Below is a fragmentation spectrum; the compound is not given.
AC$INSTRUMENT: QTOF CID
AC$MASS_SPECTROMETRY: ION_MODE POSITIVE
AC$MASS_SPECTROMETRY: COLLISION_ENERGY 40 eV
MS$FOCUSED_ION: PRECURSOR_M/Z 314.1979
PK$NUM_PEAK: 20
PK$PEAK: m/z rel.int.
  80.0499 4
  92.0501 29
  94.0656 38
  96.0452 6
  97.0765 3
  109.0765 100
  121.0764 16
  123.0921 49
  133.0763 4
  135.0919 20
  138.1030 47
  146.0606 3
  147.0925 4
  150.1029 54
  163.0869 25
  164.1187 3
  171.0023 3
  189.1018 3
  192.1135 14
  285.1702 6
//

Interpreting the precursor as [M+H]+ gives M = 314.1979 - 1.0073, i.e. 313.1906 Da.
At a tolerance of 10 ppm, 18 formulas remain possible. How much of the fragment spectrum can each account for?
C17H23N5O +1.2 ppm, 99%
C14H24FN5O2 -2.5 ppm, 97%
C15H28N3O2P -4.1 ppm, 97%
C16H28ClN3O -4.7 ppm, 86%
C14H27N5OS -9.6 ppm, 97%
Highest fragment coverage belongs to C17H23N5O, which deviates by +1.2 ppm and has RDBE 9.
Top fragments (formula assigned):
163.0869 C9H11N2O+, loss of C8H13N3
150.1029 C8H12N3+, loss of C9H12N2O
138.1030 C7H12N3+, loss of C10H12N2O
135.0919 C8H11N2+, loss of C9H13N3O
123.0921 C7H11N2+, loss of C10H13N3O
121.0764 C7H9N2+, loss of C10H15N3O
109.0765 C6H9N2+, loss of C11H15N3O
94.0656 C6H8N+, loss of C11H16N4O
92.0501 C6H6N+, loss of C11H18N4O
Structural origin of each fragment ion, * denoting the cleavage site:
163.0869 *C(*)C(=O)N(C)Cc1cccnc1
138.1030 *NCC(*)c1cnn(C)c1C
123.0921 *N(C)Cc1cccnc1
121.0764 *N(C)Cc1cccnc1
The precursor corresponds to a C17H23N5O species with structure c1(C2CNCC2C(=O)N(C)Cc2cccnc2)cnn(C)c1C.
